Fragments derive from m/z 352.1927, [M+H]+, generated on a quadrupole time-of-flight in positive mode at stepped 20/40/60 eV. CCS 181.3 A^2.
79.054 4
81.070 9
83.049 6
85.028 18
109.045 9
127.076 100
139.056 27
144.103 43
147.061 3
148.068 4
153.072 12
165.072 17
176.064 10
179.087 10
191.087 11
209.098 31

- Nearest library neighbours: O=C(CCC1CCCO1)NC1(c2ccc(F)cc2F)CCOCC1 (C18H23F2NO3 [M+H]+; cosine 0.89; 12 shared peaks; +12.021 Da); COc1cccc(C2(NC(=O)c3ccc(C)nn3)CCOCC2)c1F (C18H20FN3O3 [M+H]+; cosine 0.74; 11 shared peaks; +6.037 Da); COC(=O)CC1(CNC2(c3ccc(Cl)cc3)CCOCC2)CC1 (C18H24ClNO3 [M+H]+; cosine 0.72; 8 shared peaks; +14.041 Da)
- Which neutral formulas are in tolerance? C19H26FNO4 (+2.4 ppm), C13H27FN5O3P (+5.3 ppm), C12H29N7OS2 (-5.9 ppm), C19H27ClFN3 (-6.6 ppm), C12H23F2N7O3 (+6.8 ppm); 35 CHNOPSFCl formulas within 10 ppm
- Neutral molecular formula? C19H26FNO4
- Label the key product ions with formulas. 209.098 C12H14FO2+; 144.103 C7H14NO2+; 139.056 C8H8FO+; 127.076 C7H11O2+; 85.028 C4H5O2+
- Which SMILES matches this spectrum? COc1cccc(C2(NC(=O)CCC3CCCO3)CCOCC2)c1F
